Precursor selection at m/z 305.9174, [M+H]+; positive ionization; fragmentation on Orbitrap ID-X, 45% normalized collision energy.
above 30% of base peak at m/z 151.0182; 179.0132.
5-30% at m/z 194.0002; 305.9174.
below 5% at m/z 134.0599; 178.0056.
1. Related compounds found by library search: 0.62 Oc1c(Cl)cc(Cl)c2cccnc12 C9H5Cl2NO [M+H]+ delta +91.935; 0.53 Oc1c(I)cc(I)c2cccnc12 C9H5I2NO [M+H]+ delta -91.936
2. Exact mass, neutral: 304.9104
3. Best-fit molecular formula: C9H5ClINO
4. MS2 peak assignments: 179.0132 C9H6ClNO+; 151.0182 C8H6ClN+
5. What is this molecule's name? clioquinol
6. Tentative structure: Oc1c(I)cc(Cl)c2cccnc12
